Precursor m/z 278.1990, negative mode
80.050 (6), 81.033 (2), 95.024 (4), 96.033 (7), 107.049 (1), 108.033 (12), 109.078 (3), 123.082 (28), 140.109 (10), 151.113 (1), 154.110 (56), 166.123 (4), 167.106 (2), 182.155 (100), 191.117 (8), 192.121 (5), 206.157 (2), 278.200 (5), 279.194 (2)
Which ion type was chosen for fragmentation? [M-H]-. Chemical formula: C14H25N5O. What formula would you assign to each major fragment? 182.155 C11H20NO-, 166.123 C10H16NO-, 154.110 C6H12N5-, 140.109 C8H14NO-, 123.082 C8H11O-, 108.033 C3H2N5-, 80.050 C5H6N-. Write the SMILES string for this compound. CC(C)N(CCc1nn[nH]n1)C(=O)C1C(C)(C)C1(C)C. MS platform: Bruker timsTOF Pro 2. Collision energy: 40 eV. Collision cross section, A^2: 174.1.
